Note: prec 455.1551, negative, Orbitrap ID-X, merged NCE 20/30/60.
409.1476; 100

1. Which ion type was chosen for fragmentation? [M+HCOO]-
2. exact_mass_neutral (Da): 410.1566
3. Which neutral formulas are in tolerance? C26H28Cl2 (+0.2 ppm), C19H21F3N4O3 (+0.8 ppm), C11H20F2N10O5 (-4.2 ppm); 79 CHNOPSFCl formulas within 5 ppm
4. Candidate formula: C19H21F3N4O3
5. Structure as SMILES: O=C(Nc1ccn(CC(=O)N2CCOCC2)n1)c1ccccc1CCC(F)(F)F
